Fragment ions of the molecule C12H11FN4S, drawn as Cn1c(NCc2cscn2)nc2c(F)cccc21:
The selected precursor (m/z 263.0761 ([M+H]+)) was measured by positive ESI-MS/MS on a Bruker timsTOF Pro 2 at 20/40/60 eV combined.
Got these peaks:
Intense: m/z 98.006 [C4H4NS+] 263.077 [C12H12FN4S+]
Moderate: m/z 70.995 164.062 [C8H7FN3+] 165.070 [C8H8FN3+] 166.078 [C8H9FN3+]
Faint: m/z 137.051 [C7H6FN2+] 151.054 178.078 [C9H9FN3+]
Collision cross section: 152.9
